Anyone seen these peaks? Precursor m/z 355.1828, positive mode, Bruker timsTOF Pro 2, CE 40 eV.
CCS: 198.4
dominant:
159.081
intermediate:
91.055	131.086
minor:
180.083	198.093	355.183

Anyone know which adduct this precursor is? [M+H]+. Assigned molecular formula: C21H23FN2O2. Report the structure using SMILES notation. O=C(Nc1cc(F)cc(N2CCOCC2)c1)c1ccc2c(c1)CCCC2.
